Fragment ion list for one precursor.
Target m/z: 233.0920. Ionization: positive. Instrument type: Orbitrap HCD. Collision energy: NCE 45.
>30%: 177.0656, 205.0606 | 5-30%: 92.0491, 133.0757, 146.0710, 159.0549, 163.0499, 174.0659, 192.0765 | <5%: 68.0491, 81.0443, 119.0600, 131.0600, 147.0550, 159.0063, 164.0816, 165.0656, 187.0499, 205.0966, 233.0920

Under [M+H]+, neutral M equals 233.0920 - 1.0073 = 232.0847 Da.
Q: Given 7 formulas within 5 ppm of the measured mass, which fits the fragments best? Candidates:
C12H12N2O3 -0.3 ppm, 87%
C10H14F2N2S +0.6 ppm, 54%
C6H13N6O2P +4.2 ppm, 55%
In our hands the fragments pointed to C12H12N2O3: -0.3 ppm, RDBE 8.
Subformula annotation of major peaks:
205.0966 C11H13N2O2+, loss of carbon monoxide (CO)
205.0606 C10H9N2O3+, loss of ethylene (C2H4)
187.0499 C10H7N2O2+, loss of C2H6O
177.0656 C9H9N2O2+, loss of C3H4O
163.0499 C8H7N2O2+, loss of C4H6O
159.0549 C9H7N2O+, loss of C3H6O2 (methyl acetate or propionic acid)
133.0757 C8H9N2+, loss of C4H4O3
The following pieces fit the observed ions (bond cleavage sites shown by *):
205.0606 *n1c(=O)c(C)nc2cc(C(=O)O)ccc21
187.0499 *C(=O)c1ccc2c(c1)nc(C)c(=O)n2*
159.0549 *c1ccc2c(c1)nc(C)c(=O)n2*
Final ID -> CCn1c(=O)c(C)nc2cc(C(=O)O)ccc21 | C12H12N2O3
